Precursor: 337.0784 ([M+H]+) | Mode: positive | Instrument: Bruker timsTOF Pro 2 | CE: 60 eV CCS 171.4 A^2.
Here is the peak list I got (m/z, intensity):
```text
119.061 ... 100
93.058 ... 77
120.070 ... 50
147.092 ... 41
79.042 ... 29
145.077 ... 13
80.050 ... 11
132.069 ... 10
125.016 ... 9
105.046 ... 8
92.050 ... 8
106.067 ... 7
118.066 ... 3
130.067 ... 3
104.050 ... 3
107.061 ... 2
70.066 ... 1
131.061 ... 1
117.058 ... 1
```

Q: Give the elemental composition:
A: C16H17ClN2O2S
Q: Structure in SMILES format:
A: S(=O)(=O)(Cc1cccc(Cl)c1)N1CCCC1c1ccncc1
